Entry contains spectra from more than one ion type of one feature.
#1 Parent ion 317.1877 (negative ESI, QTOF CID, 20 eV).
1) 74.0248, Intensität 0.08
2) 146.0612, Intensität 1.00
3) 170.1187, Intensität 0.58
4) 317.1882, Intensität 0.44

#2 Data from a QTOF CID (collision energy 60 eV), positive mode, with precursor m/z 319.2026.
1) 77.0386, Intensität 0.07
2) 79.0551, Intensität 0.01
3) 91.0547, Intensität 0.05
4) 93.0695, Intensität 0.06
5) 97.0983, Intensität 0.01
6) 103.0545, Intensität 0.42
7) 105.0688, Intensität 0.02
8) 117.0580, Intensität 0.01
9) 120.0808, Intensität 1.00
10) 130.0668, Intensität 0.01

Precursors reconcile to 318.1950 from 317.1877 as [M-H]-, 318.1953 from 319.2026 as [M+H]+.
Question: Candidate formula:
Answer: C18H26N2O3
Question: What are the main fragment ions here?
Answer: from the [M-H]- precursor, 170.1187 C9H16NO2-, 146.0612 C9H8NO-, 74.0248 C2H4NO2-
Question: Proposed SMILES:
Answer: CC1CCCC(OCC(=O)NC(Cc2ccccc2)C(N)=O)C1
